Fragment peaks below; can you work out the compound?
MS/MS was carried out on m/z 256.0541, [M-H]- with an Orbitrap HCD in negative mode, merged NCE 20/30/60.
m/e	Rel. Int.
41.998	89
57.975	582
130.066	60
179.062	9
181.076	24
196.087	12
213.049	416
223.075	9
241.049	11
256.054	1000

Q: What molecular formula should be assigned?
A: C13H11N3OS
Q: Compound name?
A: PKG drug G1
Q: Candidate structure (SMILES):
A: CC1=Nc2ccccc2C1=Cc1[nH]c(=S)[nH]c1O
